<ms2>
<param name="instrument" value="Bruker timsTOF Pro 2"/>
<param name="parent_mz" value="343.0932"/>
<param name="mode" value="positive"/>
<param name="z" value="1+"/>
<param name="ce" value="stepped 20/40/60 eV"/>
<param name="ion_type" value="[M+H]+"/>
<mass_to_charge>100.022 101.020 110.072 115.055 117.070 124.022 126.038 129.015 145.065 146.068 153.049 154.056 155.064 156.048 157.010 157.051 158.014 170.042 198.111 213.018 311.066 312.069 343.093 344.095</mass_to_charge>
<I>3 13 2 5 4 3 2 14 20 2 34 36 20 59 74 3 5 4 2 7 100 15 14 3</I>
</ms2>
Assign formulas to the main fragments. 311.066 C14H13F2N2O2S+, 170.042 C8H6F2NO+, 156.048 C7H10NOS+, 155.064 C7H11N2S+, 154.056 C7H10N2S+, 153.049 C7H9N2S+, 129.015 C6H3F2O+, 101.020 C5H3F2+
Determine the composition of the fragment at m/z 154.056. C7H10N2S+
Which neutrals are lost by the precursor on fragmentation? CH4O (methanol) to 311.066
Molecular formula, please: C15H16F2N2O3S
DBE: 8
What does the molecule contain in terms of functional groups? amide, phenol, methoxy, benzene ring, thiazole, aryl fluoride
Putative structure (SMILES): C(=O)(c1cc(F)c(O)c(F)c1)N(C)Cc1csc(C(C)OC)n1
